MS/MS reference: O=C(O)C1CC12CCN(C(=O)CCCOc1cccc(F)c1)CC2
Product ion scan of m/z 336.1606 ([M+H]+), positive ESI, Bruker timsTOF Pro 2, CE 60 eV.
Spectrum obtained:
77.0398   86%; 79.0552   27%; 81.0716   22% [C6H9+]; 86.0609   17% [C4H8NO+]; 91.0552   95%; 93.0710   76%; 94.0661   11%; 96.0815   14% [C6H10N+]; 98.0611   100% [C5H8NO+]; 103.0551   10%; 107.0499   9%; 108.0818   11%; 109.0656   26%; 110.0973   18% [C7H12N+]; 112.0765   8% [C6H10NO+]; 121.0656   17%; 136.0765   13%; 138.0916   12% [C8H12NO+]; 206.1184   12%; 224.1288   21%.
CCS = 184.2
